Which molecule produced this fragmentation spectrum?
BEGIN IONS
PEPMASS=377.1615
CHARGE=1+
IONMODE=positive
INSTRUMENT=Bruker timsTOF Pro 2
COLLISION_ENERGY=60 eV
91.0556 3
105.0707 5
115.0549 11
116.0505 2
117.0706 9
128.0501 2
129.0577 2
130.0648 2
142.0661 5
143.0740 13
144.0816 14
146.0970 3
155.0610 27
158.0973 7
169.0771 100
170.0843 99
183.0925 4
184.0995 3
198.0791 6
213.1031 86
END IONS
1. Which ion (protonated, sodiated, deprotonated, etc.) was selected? [M+H]+
2. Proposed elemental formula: C21H20N4O3
3. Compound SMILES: Cc1cc(C)cc(-n2nc(C(=O)Nc3ccc4c(c3)OCC(=O)N4)cc2C)c1
4. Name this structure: 1-(3,5-dimethylphenyl)-5-methyl-N-(3-oxo-3,4-dihydro-2H-1,4-benzoxazin-7-yl)-1H-pyrazole-3-carboxamide
